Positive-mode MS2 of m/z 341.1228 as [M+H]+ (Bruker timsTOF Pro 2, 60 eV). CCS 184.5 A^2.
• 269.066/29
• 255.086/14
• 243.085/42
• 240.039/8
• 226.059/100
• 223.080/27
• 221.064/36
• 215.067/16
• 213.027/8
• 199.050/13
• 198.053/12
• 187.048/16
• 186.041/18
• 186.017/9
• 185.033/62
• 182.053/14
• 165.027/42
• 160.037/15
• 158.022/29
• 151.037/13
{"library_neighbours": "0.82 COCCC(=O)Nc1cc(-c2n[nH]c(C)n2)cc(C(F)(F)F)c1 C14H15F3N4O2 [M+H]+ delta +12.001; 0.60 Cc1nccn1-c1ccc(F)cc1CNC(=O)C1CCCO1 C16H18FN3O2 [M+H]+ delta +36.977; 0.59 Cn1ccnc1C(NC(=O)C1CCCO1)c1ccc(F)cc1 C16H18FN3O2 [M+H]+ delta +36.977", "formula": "C15H15F3N4O2", "fragments": "243.085 C10H10F3N4+; 226.059 C10H7F3N3+; 221.064 C10H7F2N4+", "groups": "amide; benzene ring; trifluoromethyl", "smiles": "Cc1nc(-c2cc(NC(=O)C3CCOC3)cc(C(F)(F)F)c2)n[nH]1"}
